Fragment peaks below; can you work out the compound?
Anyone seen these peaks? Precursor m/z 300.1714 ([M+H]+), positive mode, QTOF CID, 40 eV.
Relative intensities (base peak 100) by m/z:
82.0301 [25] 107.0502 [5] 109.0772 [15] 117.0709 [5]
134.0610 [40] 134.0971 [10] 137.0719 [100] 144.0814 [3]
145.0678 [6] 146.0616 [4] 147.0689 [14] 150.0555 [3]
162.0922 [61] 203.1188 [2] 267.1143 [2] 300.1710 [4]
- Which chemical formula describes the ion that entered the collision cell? C17H22N3O2+
- Fragment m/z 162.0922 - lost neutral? C7H10N2O
- Write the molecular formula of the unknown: C17H21N3O2
- Unsaturation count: 9
- Structure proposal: CCc1nn(C)cc1C(=O)N1CC(C)Oc2cc(C)ccc21
- What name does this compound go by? 4-(3-ethyl-1-methyl-1H-pyrazole-4-carbonyl)-2,7-dimethyl-3,4-dihydro-2H-1,4-benzoxazine
